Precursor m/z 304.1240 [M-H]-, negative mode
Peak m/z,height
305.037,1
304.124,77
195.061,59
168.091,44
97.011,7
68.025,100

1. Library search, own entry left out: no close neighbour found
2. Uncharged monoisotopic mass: 305.1310
3. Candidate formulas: C15H25Cl2NO (-0.1 ppm), C8H18F3N5O4 (+0.6 ppm), C14H19N5OS (+0.8 ppm), C8H22Cl2FN7 (+4.9 ppm), C15H20N3O2P (+6.4 ppm); 27 CHNOPSFCl formulas within 10 ppm
4. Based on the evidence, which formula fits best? C14H19N5OS
5. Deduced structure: c12ccsc1CCCC2NC(=O)NC(C)Cn1cncn1
6. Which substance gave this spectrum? 1-(4,5,6,7-tetrahydro-1-benzothiophen-4-yl)-3-[1-(1H-1,2,4-triazol-1-yl)propan-2-yl]urea
7. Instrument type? Bruker timsTOF Pro 2
8. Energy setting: 20 eV
9. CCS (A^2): 174.1
